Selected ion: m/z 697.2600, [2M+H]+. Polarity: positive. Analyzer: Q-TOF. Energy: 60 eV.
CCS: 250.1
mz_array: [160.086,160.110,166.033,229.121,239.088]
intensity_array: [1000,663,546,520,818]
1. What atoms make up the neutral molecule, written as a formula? C16H20N4O3S
2. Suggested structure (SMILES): Cc1c(NCc2noc(C3CC3)n2)cccc1S(=O)(=O)NC1CC1
